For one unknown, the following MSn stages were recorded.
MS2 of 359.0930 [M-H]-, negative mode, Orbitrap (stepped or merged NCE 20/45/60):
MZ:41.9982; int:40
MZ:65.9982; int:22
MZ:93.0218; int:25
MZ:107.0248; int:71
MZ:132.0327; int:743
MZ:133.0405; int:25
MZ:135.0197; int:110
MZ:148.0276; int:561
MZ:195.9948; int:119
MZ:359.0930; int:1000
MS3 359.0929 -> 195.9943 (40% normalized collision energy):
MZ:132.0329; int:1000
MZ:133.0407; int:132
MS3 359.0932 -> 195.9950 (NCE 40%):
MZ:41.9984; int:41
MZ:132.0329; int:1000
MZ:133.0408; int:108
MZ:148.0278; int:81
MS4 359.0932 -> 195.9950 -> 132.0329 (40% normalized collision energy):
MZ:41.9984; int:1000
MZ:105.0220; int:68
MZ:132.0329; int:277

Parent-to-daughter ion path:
C15H15N6O3S- -(C8H11N4)-> C7H4N2O3S- -(O2S)-> C7H4N2O-
{"formula": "C15H16N6O3S", "smiles": "O=c1[nH]c2ccc(S(=O)(=O)N3CCN(c4cccnn4)CC3)cc2[nH]1"}
